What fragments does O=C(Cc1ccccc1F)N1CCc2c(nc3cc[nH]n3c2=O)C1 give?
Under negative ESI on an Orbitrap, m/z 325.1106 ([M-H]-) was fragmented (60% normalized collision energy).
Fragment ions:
S (above 30% of base peak) | 187.0628 [C9H7N4O-] / 189.0784 [C9H9N4O-]
M (5-30%) | 102.0348 [C7H4N-] / 132.0454 [C8H6NO-] / 133.0773 / 160.0516 [C8H6N3O-] / 161.0595 [C8H7N3O-] / 161.0726 / 162.0672 [C8H8N3O-]
W (below 5%) | 41.9982 [CNO-] / 183.0125 / 188.0708
